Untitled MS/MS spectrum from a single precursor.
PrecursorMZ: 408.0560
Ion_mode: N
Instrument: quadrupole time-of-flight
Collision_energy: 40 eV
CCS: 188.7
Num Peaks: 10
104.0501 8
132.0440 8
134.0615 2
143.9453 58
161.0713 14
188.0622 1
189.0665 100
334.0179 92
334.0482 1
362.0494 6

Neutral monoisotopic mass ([M+HCOO]-): 408.0560 - 44.9982 = 363.0578 Da
The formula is C16H18BrN3O2 (-1.2 ppm, RDBE 9).
Reading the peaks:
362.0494 C16H17BrN3O2-, loss of formic acid from the adduct (CH2O2)
334.0179 C14H13BrN3O2-, loss of C3H6O2 (methyl acetate or propionic acid)
189.0665 C10H9N2O2-, loss of C7H10BrNO2
161.0713 C9H9N2O-, loss of C8H10BrNO3
143.9453 C4H3BrN-, loss of C13H16N2O4
132.0440 C8H6NO-, loss of C9H13BrN2O3
104.0501 C7H6N-, loss of C10H13BrN2O4
Best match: 4-bromo-1-ethyl-N-{[3-(methylcarbamoyl)phenyl]methyl}-1H-pyrrole-2-carboxamide (C16H18BrN3O2), SMILES O=C(NCc1cccc(C(=O)NC)c1)c1cc(Br)cn1CC
